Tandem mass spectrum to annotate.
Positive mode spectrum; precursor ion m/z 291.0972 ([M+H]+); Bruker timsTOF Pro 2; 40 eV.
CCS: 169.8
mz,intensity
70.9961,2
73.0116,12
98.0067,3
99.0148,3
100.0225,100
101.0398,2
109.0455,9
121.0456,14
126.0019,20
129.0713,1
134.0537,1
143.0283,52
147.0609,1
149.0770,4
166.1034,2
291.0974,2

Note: [M+H]+ assumed; M = 291.0972 - 1.0073 = 290.0899 Da.
Of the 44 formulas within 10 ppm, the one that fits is C15H15FN2OS (+3.5 ppm, RDBE 9).
So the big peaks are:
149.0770 C10H10F+, loss of C5H6N2OS
126.0019 C5H4NOS+, loss of C10H12FN
121.0456 C8H6F+, loss of C7H10N2OS
109.0455 C7H6F+, loss of C8H10N2OS; fluorobenzyl
Pieces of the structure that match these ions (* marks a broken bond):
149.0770 *CC1(c2ccc(F)cc2)CC1
126.0019 *C(=O)c1scnc1C
Verdict: N-{[1-(4-fluorophenyl)cyclopropyl]methyl}-4-methyl-1,3-thiazole-5-carboxamide, formula C15H15FN2OS, SMILES Cc1ncsc1C(=O)NCC1(c2ccc(F)cc2)CC1.
